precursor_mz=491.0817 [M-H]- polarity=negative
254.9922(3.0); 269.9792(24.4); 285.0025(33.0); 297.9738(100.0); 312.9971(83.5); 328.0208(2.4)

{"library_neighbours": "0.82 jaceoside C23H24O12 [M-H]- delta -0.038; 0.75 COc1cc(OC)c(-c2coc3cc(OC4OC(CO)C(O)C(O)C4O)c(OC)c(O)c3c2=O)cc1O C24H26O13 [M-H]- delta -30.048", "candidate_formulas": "C28H9FN8O (+1.3 ppm), C16H24ClF2N2O9P (+2.8 ppm), C22H20O13 (-2.9 ppm), C14H20F4N6O5S2 (+3.5 ppm), C13H28ClF2N2O9PS (-4.1 ppm); 270 CHNOPSFCl formulas within 5 ppm", "formula": "C22H20O13", "fragments": "312.9971 C15H5O8-; 285.0025 C14H5O7-", "class": "Phenylpropanoids and polyketides > Tannins > Hydrolyzable tannins", "np_class": "Shikimates and Phenylpropanoids / Coumarins / Simple coumarins", "smiles": "O=c1oc2c(OC)c(OC3OC(CO)C(O)C(O)C3O)cc3c(=O)oc4c(OC)c(O)cc1c4c23", "name": "3,3'-Di-O-Methylellagic Acid 4'-Glucoside", "instrument": "Orbitrap ID-X", "collision_energy": "NCE 60"}
